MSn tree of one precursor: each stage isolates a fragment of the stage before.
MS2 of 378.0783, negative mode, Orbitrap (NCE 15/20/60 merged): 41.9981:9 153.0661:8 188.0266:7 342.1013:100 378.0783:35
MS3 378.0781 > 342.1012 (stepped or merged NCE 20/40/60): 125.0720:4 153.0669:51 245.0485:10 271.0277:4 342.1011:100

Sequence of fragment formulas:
C18H18Cl2N3O2- -(ClH)-> C18H17ClN3O2-
Q: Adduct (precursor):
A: [M+Cl]-
Q: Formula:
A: C18H18ClN3O2
Q: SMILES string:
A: O=C(CNC(=O)c1cncc(-c2ccc(Cl)cc2)c1)NCC1CC1
